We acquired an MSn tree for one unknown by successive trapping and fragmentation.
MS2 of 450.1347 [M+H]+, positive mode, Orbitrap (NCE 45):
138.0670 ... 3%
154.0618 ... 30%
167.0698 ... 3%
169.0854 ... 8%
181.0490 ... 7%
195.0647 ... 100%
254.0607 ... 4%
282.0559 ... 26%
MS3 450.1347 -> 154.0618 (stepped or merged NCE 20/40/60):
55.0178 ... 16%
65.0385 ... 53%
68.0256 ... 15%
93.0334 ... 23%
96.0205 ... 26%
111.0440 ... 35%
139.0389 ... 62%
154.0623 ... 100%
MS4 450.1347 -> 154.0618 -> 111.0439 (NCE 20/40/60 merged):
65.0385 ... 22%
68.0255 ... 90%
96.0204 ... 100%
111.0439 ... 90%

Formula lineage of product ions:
C25H21FNO6+ -(C17H11FNO3)-> C8H10O3+ -(C2H3O)-> C6H7O2+
Question: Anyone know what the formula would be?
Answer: C25H20FNO6
Question: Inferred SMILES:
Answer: COc1cc(C(=O)Nc2ccc3oc(-c4ccccc4F)cc(=O)c3c2)cc(OC)c1OC
